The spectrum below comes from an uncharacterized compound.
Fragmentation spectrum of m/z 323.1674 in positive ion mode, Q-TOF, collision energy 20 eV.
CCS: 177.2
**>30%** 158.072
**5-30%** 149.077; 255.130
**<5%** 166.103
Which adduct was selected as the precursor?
[M+H]+
Neutral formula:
C19H19FN4
Which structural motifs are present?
secondary amine; benzene ring; pyridine; imidazole; aryl fluoride
Suggested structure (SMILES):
Fc1cccc(C2(CNC(c3cccnc3)c3ncc[nH]3)CC2)c1
